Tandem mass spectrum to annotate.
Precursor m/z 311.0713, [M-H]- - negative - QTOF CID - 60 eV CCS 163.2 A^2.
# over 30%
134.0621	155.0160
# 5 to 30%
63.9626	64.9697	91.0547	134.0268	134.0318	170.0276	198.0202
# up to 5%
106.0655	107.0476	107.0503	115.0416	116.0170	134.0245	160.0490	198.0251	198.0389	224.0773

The [M-H]- assignment implies a neutral mass of 311.0713 + 1.0073 = 312.0786 Da.
10 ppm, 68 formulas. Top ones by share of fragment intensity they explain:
C10H17FN2O6S -1.8 ppm, 96%
C13H16N2O5S +1.9 ppm, 97%
C8H17ClN6O3S +4.6 ppm, 96%
C11H13FN6O2S -6.1 ppm, 96%
Consensus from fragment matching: C13H16N2O5S (+1.9 ppm error, RDBE 7).
Annotated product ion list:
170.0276 C7H8NO2S-, loss of C6H7NO3
155.0160 C7H7O2S-, loss of C6H8N2O3
134.0621 C8H8NO-, loss of C5H7NO4S
134.0268 C4H8NO2S-, loss of C9H7NO3
91.0547 C7H7-, loss of C6H8N2O5S
64.9697 HO2S-, loss of C13H14N2O3
63.9626 O2S-, loss of C13H15N2O3
Structure: Cc1ccc(S(=O)(=O)N2CCC(C(=O)O)C2)cc1C(N)=O (C13H16N2O5S).
